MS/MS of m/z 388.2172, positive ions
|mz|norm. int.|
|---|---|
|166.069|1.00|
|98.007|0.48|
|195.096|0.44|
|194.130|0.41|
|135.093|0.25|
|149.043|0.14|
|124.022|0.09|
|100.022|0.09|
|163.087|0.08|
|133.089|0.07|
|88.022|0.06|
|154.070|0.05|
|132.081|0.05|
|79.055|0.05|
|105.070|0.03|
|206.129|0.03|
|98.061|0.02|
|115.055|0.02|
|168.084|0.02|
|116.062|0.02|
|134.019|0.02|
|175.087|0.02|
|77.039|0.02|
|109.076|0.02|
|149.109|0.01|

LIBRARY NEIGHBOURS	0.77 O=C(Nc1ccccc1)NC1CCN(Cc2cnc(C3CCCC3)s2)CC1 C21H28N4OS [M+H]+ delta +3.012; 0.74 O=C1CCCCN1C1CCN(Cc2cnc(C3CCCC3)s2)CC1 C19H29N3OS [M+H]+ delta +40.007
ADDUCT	[M+H]+
FORMULA	C20H29N5OS
FRAGMENTS	195.096 C10H15N2S+; 166.069 C9H12NS+; 98.007 C4H4NS+
RDBE	9
SMILES	Cc1c(C2C(CNCc3cnc(C4CCCC4)s3)CC(=O)N2C)cnn1C
INSTRUMENT	Bruker timsTOF Pro 2
COLLISION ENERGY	40 eV
CCS	195.8
